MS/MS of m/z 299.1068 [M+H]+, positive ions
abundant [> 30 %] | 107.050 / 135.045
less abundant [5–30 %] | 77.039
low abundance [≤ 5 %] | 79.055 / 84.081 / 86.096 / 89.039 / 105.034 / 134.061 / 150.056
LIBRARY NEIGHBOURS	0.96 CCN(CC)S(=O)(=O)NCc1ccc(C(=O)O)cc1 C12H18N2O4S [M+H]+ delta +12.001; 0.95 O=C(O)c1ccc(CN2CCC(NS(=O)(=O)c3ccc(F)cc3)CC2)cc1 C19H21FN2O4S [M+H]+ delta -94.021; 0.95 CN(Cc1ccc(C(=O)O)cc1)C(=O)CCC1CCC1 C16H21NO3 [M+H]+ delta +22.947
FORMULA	C13H18N2O4S
FRAGMENTS	135.045 C8H7O2+; 107.050 C7H7O+; 84.081 C5H10N+; 77.039 C6H5+
DIAGNOSTIC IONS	77.039 = phenyl
NAME	4-({[(3-methylpyrrolidin-1-yl)sulfonyl]amino}methyl)benzoic acid
SMILES	C1(C)CCN(S(=O)(=O)NCc2ccc(C(=O)O)cc2)C1
INSTRUMENT	Bruker timsTOF Pro 2
COLLISION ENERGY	40 eV
CCS	161.4
